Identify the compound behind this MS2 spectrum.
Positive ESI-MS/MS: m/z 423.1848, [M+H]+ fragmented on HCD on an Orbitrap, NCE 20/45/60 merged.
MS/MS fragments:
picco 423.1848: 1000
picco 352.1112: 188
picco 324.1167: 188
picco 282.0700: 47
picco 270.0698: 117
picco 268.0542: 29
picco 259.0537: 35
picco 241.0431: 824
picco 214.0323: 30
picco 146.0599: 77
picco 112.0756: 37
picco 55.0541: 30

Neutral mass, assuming [M+H]+: 423.1848 - 1.0073 = 422.1775 Da.
Got 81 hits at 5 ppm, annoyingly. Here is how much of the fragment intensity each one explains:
C15H22N10O5 +0.1 ppm, 100%
C23H26N4O2S -0.3 ppm, 100%
C17H25F3N4O5 -0.4 ppm, 100%
C14H28FN8O2PS -0.6 ppm, 100%
C18H27ClN8S +1.7 ppm, 98%
Explained-intensity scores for C23H26N4O2S and C15H22N10O5 are indistinguishable; the molecular formula is C23H26N4O2S (-0.3 ppm, RDBE 13).
Proposed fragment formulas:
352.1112 C19H18N3O2S+, loss of C4H9N
324.1167 C18H18N3OS+, loss of C5H9NO
282.0700 C15H12N3OS+, loss of C8H15NO
270.0698 C14H12N3OS+, loss of C9H15NO
241.0431 C13H9N2OS+, loss of C10H18N2O
112.0756 C6H10NO+, loss of C17H17N3OS
Which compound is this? N-(CYCLOPROPYLMETHYL)-1-[3-(4-METHYLPHENYL)-4-OXO-3H,4H-THIENO[3,2-D]PYRIMIDIN-2-YL]PIPERIDINE-4-CARBOXAMIDE, C23H26N4O2S, SMILES Cc1ccc(-n2c(N3CCC(C(=O)NCC4CC4)CC3)nc3ccsc3c2=O)cc1.
